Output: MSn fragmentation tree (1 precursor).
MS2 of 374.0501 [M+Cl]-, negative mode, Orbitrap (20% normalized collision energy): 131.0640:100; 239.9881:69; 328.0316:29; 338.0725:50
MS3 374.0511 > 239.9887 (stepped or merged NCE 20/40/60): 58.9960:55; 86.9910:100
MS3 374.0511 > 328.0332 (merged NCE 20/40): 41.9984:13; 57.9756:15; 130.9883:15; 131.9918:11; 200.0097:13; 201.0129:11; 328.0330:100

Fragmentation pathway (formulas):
C15H18Cl2N3O2S- -(C5H11ClN2)-> C10H7ClNO2S-
C15H18Cl2N3O2S- -(H2N2O)-> C15H16Cl2NOS-
What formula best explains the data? C15H18ClN3O2S. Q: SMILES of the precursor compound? c1(Cl)ccc(NC(=O)C2CC(=O)N(CC)C(=NCC)S2)cc1.
